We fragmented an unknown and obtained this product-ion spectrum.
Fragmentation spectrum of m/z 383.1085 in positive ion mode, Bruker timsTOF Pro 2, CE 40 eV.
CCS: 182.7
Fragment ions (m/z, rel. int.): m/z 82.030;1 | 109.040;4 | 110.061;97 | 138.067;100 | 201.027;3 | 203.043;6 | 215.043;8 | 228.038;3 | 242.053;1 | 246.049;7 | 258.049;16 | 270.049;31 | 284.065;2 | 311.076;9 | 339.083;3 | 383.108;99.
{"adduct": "[M+H]+", "formula": "C15H13F3N6O3", "groups": "pyridine, pyrimidine, trifluoromethyl", "smiles": "C1COCc2nnc(Cn3c(=O)c4ccc(C(F)(F)F)nc4n(C)c3=O)n21"}
